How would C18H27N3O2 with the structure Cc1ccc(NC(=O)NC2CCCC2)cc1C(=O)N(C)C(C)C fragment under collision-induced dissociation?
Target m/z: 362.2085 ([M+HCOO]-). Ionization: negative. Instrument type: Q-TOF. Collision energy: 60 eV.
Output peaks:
105.0588	7	C7H7N-
106.0657	35	C7H8N-
134.0969	3
162.0803	3	C9H10N2O-
163.0863	54	C9H11N2O-
177.1403	13	C11H17N2-
205.1340	100	C12H17N2O-
CCS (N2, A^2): 196.8
